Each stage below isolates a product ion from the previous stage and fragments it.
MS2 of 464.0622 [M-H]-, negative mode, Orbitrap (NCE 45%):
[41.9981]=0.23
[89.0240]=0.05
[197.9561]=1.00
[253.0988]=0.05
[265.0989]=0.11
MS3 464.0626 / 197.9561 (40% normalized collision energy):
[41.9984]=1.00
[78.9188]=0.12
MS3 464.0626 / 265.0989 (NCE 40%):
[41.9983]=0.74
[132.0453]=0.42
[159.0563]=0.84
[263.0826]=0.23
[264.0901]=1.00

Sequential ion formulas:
C23H19BrN3O3-, minus C16H14N2O2 gives C7H5BrNO-
C23H19BrN3O3-, minus C7H6BrNO gives C16H13N2O2-
What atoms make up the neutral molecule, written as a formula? C23H20BrN3O3
Canonical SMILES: O=C(NCc1ccc(NC(=O)c2cc3c([nH]c2=O)CCC3)cc1)c1ccc(Br)cc1
